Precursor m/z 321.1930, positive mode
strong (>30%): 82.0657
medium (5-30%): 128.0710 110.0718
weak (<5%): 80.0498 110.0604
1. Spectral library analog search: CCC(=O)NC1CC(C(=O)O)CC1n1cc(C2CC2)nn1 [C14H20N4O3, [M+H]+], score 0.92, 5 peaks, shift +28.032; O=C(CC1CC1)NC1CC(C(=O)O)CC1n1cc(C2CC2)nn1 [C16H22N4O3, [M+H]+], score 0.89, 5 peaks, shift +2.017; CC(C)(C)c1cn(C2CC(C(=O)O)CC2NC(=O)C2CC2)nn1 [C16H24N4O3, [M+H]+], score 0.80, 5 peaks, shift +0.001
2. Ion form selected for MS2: [M+H]+
3. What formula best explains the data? C16H24N4O3
4. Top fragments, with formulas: 128.0710 C6H10NO2+; 110.0718 C5H8N3+; 82.0657 C5H8N+
5. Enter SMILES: CC(C)CC(=O)NC1CC(C(=O)O)CC1n1cc(C2CC2)nn1
6. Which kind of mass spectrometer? Bruker timsTOF Pro 2
7. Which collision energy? 60 eV
8. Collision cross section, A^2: 174.6
